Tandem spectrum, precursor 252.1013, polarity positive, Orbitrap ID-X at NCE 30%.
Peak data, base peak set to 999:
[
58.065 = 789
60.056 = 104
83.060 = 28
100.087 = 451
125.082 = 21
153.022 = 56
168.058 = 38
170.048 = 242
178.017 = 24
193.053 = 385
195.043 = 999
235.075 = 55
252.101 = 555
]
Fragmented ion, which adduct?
[M+H]+
Candidate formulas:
C6H11F2N7O2 (-0.8 ppm), C11H14ClN5 (+1.0 ppm), C16H13NO2 (-2.4 ppm), C8H15ClFN5O (-3.6 ppm); 9 CHNOPSFCl formulas within 5 ppm
Which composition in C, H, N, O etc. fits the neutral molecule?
C11H14ClN5
Main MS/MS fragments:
235.075 C11H12ClN4+, 195.043 C8H8ClN4+, 193.053 C10H10ClN2+, 170.048 C7H9ClN3+, 168.058 C9H11ClN+, 153.022 C7H6ClN2+, 100.087 C4H10N3+, 58.065 C3H8N+
Is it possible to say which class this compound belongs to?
Aminotriazines
Groups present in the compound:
aniline nitrogen; guanidine; benzene ring; aryl chloride
What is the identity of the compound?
Cycloguanil
Connectivity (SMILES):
CC1(C)N=C(N)N=C(N)N1c1ccc(Cl)cc1
